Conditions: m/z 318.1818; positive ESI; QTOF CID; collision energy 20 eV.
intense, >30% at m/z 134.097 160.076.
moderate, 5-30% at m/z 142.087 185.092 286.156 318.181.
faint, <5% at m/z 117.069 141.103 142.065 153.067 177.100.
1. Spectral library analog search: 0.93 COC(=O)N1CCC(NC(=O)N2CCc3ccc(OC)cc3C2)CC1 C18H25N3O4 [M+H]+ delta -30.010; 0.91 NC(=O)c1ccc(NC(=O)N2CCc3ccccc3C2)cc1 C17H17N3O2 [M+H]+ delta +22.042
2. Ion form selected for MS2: [M+H]+
3. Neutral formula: C17H23N3O3
4. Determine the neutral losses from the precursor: CH4O (methanol) to 286.156
5. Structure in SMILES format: c1cccc2c1CCN(C(=O)NC1CCN(C(=O)OC)CC1)C2
